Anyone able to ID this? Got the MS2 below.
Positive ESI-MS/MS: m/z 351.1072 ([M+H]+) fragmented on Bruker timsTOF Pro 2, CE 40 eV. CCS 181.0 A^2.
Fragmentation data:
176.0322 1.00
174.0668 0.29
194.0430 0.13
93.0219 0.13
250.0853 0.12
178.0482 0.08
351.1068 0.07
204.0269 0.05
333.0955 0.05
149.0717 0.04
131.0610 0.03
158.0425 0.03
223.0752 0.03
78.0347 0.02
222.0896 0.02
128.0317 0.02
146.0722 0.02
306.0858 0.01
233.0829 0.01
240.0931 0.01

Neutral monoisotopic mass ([M+H]+): 351.1072 - 1.0073 = 350.0999 Da
Mass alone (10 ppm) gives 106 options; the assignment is C16H13F3N4O2, error +2.5 ppm, RDBE 11.
Main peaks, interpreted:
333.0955 C16H12F3N4O+, loss of water (H2O)
204.0269 C8H5F3NO2+, loss of C8H9N3
178.0482 C7H7F3NO+, loss of C9H7N3O
176.0322 C7H5F3NO+, loss of C9H9N3O
Hit: N-(5-methyl-1H-indazol-6-yl)-6-(2,2,2-trifluoroethoxy)pyridine-2-carboxamide, C16H13F3N4O2, Cc1cc2cn[nH]c2cc1NC(=O)c1cccc(OCC(F)(F)F)n1
